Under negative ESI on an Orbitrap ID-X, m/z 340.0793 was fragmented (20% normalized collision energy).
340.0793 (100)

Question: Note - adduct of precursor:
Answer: [M-H]-
Question: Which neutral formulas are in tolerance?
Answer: C14H19N3O3S2 (-0.6 ppm), C14H11N7O4 (-2.0 ppm), C11H20FN3O4S2 (-4.0 ppm); 40 CHNOPSFCl formulas within 5 ppm
Question: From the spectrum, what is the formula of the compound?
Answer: C14H19N3O3S2
